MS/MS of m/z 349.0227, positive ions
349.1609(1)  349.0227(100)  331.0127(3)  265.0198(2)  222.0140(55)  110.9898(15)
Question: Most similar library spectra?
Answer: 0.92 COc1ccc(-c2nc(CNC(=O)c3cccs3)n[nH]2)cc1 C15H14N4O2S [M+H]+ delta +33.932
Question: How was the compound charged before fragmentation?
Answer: [M+H]+
Question: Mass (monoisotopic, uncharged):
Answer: 348.0158
Question: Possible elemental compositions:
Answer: C8H8F4N4O5S (+0.8 ppm), C8H15Cl2N4O5P (-0.8 ppm), C16H13ClN2OS2 (-1.0 ppm), C15H9ClN2O6 (+1.5 ppm), C9H9F5N4OS2 (+4.7 ppm); 76 CHNOPSFCl formulas within 5 ppm
Question: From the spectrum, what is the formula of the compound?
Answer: C16H13ClN2OS2
Question: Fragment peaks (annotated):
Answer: 222.0140 C11H9ClNS+, 110.9898 C5H3OS+
Question: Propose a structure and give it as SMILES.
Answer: O=C(NCCc1csc(-c2ccc(Cl)cc2)n1)c1cccs1
Question: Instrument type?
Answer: Orbitrap ID-X
Question: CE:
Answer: NCE 20%
